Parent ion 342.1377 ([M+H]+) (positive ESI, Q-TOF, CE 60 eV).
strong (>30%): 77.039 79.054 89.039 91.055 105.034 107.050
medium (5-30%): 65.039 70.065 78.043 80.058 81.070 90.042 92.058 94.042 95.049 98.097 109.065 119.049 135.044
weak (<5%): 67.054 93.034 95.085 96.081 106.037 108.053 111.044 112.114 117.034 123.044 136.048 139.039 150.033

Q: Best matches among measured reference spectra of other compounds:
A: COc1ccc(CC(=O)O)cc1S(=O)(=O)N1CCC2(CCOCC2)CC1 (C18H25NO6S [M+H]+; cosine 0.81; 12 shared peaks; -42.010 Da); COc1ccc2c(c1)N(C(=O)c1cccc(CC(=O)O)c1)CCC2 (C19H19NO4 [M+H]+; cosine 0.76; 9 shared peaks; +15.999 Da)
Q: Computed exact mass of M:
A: 341.1297
Q: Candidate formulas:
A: C13H24FNO6S (-1.2 ppm), C16H23NO5S (+2.1 ppm), C16H24ClN3OS (-7.1 ppm); 53 CHNOPSFCl formulas within 10 ppm
Q: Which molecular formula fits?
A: C16H23NO5S
Q: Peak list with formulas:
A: 135.044 C8H7O2+; 109.065 C7H9O+; 107.050 C7H7O+; 105.034 C7H5O+; 91.055 C7H7+; 89.039 C7H5+; 79.054 C6H7+; 77.039 C6H5+
Q: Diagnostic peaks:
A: 107.050 = hydroxybenzyl; 91.055 = benzyl/tropylium; 77.039 = phenyl; 70.065 = pyrrolinium (proline/pyrrolidine immonium)
Q: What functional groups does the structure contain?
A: carboxylic acid; methoxy; sulfonamide; benzene ring; pyrrolidine
Q: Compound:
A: 2-(4-methoxy-3-{[2-(propan-2-yl)pyrrolidin-1-yl]sulfonyl}phenyl)acetic acid
Q: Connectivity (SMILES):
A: COc1ccc(CC(=O)O)cc1S(=O)(=O)N1CCCC1C(C)C
